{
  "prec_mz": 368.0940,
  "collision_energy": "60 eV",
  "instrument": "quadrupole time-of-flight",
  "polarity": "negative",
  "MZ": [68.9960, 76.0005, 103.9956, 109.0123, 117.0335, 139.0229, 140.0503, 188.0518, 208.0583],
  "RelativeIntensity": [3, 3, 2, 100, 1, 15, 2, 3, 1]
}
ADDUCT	[M-H]-
NEUTRAL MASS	369.1010
CANDIDATE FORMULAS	C8H23Cl2FN7O2P (+0.2 ppm), C18H18F3NO2S (+0.7 ppm), C12H24Cl2F3N3S (-2.0 ppm), C10H22F2NO9P (+3.4 ppm); 121 CHNOPSFCl formulas within 10 ppm
FORMULA	C18H18F3NO2S
SMILES	O=C(NC(CCc1ccccc1)C(F)(F)F)c1cc2c(s1)CCOC2
